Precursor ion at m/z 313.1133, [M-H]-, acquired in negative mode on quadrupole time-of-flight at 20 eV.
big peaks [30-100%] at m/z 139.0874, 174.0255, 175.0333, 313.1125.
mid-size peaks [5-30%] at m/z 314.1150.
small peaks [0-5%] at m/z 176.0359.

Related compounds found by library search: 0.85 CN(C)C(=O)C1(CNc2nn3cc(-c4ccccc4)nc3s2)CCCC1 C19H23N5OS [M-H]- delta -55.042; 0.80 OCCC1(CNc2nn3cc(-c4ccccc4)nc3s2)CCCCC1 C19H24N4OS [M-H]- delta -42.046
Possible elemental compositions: C16H18N4OS (+1.4 ppm), C8H22N6O3S2 (+3.5 ppm), C21H15FN2 (-4.3 ppm), C12H18N4O6 (-6.6 ppm), C17H19N2O2P (+6.9 ppm); 44 CHNOPSFCl formulas within 10 ppm
Provide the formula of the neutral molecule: C16H18N4OS
2D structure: c1ccc(-c2cn3nc(NCC4CCOCC4)sc3n2)cc1
